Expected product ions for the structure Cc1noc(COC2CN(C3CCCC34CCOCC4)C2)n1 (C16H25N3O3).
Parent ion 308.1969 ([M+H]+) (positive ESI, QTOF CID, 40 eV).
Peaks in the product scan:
#1 (67.055 18) C5H7+
#2 (77.039 18) C6H5+
#3 (79.055 23) C6H7+
#4 (81.070 9) C6H9+
#5 (82.029 6) C4H4NO+
#6 (91.054 17) C7H7+
#7 (93.070 51) C7H9+
#8 (95.086 100) C7H11+
#9 (101.071 8) C4H9N2O+
#10 (105.071 4) C8H9+
#11 (109.102 11) C8H13+
#12 (111.081 5) C7H11O+
#13 (119.086 5) C9H11+
#14 (121.101 9) C9H13+
#15 (137.097 14) C9H13O+
#16 (141.066 4) C6H9N2O2+
#17 (168.139 44) C10H18NO+
#18 (170.093 16) C7H12N3O2+
#19 (194.154 26) C12H20NO+
#20 (251.175 4)
